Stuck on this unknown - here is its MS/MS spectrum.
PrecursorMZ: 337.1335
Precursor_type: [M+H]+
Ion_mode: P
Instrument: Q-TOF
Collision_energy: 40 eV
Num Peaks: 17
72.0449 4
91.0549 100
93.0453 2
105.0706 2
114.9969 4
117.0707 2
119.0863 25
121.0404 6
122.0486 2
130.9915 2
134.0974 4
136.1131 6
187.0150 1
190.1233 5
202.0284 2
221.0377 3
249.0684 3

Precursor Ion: C15H21N4O3S+
Diagnostic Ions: 91.0549 = benzyl/tropylium
Formula: C15H20N4O3S
Rdbe: 8
Groups: amide; sulfonamide; benzene ring; pyrazole
Smiles: CC(CNC(=O)CCn1cc(S(N)(=O)=O)cn1)c1ccccc1
